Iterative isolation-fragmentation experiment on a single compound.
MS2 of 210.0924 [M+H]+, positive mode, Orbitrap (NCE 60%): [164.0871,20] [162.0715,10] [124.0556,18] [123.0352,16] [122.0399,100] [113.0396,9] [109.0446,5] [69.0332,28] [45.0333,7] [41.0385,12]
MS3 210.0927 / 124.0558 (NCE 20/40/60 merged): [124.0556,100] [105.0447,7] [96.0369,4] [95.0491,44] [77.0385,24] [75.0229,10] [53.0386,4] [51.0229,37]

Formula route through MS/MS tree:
C11H13FNO2+, minus C4H6O2 gives C7H7FN+
{"formula": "C11H12FNO2", "smiles": "O=C(O)C1CCN(c2ccccc2F)C1", "name": "1-(2-fluorophenyl)pyrrolidine-3-carboxylic acid"}
